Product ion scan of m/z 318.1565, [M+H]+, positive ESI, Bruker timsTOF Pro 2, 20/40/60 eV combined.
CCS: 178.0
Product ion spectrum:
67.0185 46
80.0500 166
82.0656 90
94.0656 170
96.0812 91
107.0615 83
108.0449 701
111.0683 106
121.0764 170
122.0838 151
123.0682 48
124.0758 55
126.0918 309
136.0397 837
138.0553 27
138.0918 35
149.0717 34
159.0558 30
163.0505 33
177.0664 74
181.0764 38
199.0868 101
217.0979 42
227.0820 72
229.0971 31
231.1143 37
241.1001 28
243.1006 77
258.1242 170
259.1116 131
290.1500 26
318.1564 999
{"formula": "C15H19N5O3", "smiles": "COC1CN(C(=O)c2cc(C)nc(O)c2)CC1c1cn(C)nn1"}
